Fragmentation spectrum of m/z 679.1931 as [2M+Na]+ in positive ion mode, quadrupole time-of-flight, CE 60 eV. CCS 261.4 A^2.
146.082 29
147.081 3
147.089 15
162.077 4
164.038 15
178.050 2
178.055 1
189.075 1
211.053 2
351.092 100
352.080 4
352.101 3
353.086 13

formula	C13H20N4O2S2
fragments	351.092 C13H20N4NaO2S2+; 147.089 C7H12N2Na+
smiles	CC(C)Cn1cnc(S(=O)(=O)Nc2nc(C(C)C)cs2)c1
name	1-(2-methylpropyl)-N-[4-(propan-2-yl)-1,3-thiazol-2-yl]-1H-imidazole-4-sulfonamide
